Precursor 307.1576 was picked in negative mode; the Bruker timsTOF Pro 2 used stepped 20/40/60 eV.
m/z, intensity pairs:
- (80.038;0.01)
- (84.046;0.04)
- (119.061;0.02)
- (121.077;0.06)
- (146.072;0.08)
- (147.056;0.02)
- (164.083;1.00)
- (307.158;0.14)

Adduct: [M-H]-
Neutral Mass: 308.1637
Candidate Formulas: C8H21FN10S (-2.2 ppm), C10H22ClFN8 (+2.8 ppm), C18H20N4O (+3.8 ppm), C15H30ClO2P (-7.5 ppm); 23 CHNOPSFCl formulas within 10 ppm
Formula: C18H20N4O
Fragments: 164.083 C8H10N3O-, 146.072 C8H8N3-, 121.077 C7H9N2-, 84.046 C4H6NO-
Rdbe: 11
Smiles: c1ncn2c1CC(C(=O)NCc1ccc3[nH]c(C)cc3c1)CC2
